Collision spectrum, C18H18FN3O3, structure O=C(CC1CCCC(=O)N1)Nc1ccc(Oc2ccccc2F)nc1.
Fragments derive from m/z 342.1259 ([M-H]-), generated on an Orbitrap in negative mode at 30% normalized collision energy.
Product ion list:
138.0563 = 2,
183.0565 = 6,
200.0833 = 12,
203.0628 = 100,
226.0627 = 4,
322.1210 = 12,
342.1278 = 28
